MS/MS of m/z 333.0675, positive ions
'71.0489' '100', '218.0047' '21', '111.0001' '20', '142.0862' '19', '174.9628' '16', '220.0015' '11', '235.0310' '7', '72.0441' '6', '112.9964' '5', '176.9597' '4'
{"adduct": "[M+H]+", "neutral_mass": "332.0598", "formula": "C13H17ClN2O4S", "fragments": "218.0047 C8H9ClNO2S+, 111.0001 C6H4Cl+, 71.0489 C4H7O+", "smiles": "O=C(NCCNS(=O)(=O)c1cccc(Cl)c1)C1CCCO1", "instrument": "Bruker timsTOF Pro 2", "collision_energy": "40 eV", "ccs": "174.0"}
